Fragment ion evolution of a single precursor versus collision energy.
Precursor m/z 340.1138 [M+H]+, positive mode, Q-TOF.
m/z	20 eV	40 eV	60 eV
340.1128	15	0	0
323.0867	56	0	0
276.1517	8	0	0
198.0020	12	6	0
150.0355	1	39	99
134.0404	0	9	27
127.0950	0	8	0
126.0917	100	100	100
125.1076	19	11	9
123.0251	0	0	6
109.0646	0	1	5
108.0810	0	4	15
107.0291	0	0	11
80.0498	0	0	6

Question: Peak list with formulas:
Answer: 323.0867 C15H16FN2O3S+, 198.0020 C8H5FNO2S+, 134.0404 C8H5FN+, 126.0917 C7H12NO+, 125.1076 C7H13N2+, 108.0810 C7H10N+
Question: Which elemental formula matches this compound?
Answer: C15H18FN3O3S
Question: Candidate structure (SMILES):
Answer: NC(=O)CC1CCCN(S(=O)(=O)c2c[nH]c3cccc(F)c23)C1
